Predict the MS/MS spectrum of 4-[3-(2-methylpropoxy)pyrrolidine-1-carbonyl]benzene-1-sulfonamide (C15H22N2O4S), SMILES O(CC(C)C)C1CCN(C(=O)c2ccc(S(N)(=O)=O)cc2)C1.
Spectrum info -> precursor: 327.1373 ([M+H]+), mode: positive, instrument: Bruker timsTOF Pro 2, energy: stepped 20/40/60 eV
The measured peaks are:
74.016	0.02
75.024	0.12
92.050	0.04
93.034	0.06
108.045	0.02
109.029	0.02
120.045	0.11
121.029	0.17
138.985	0.06
156.012	0.04
184.007	1.00
253.065	0.08
271.075	0.17
327.138	0.53
Collision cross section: 184.9
